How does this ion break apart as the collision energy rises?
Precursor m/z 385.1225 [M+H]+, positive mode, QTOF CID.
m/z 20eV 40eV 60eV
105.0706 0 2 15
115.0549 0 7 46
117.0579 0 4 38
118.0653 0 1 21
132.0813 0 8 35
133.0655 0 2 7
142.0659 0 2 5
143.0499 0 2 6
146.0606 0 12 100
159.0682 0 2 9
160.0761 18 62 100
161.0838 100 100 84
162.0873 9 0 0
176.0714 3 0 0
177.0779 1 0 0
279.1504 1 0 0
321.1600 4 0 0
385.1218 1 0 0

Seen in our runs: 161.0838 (C10H11NO+) tops the low-energy scan, 146.0606 (C9H8NO+) tops the high-energy scan.
Give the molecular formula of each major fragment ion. 161.0838 C10H11NO+, 160.0761 C10H10NO+, 146.0606 C9H8NO+, 132.0813 C9H10N+, 118.0653 C8H8N+, 117.0579 C8H7N+, 115.0549 C9H7+, 105.0706 C8H9+. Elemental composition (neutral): C20H20N2O4S. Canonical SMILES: CC(=O)N1CCc2ccc(S(=O)(=O)Nc3ccc4oc(C)c(C)c4c3)cc21.
